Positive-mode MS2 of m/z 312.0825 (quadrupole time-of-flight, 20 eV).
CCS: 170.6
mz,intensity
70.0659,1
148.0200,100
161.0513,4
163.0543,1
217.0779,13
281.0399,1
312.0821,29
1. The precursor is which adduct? [M+H]+
2. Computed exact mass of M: 311.0740
3. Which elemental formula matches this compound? C13H14FN3O3S
4. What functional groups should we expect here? amide, nitrile, sulfonamide, benzene ring, pyrrolidine, aryl fluoride
5. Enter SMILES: CNS(=O)(=O)C1CCN(C(=O)c2ccc(F)c(C#N)c2)C1
